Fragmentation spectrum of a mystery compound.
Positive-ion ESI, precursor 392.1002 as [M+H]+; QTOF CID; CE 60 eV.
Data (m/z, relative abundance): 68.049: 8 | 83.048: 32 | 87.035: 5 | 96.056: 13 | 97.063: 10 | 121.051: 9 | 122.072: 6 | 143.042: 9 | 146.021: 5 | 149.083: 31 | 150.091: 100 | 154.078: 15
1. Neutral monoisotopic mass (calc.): 391.0926
2. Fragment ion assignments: 121.051 C5H5N4+; 96.056 C4H6N3+; 68.049 C4H6N+
3. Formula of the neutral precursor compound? C14H16F3N5O3S
4. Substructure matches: methoxy, sulfonamide, pyridine, trifluoromethyl
5. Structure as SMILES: COCc1nc2n(n1)CCCC2NS(=O)(=O)c1ccc(C(F)(F)F)nc1
6. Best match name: N-[2-(methoxymethyl)-5H,6H,7H,8H-[1,2,4]triazolo[1,5-a]pyridin-8-yl]-6-(trifluoromethyl)pyridine-3-sulfonamide
